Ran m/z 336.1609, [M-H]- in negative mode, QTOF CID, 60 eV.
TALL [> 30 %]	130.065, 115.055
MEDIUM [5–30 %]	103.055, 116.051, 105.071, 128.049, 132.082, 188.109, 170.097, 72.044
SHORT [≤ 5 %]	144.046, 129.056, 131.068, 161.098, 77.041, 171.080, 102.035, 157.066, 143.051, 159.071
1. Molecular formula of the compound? C21H23NO3
2. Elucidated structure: Cc1ccc(CC(C)C(=O)N2CCc3ccc(C(=O)O)cc3C2)cc1
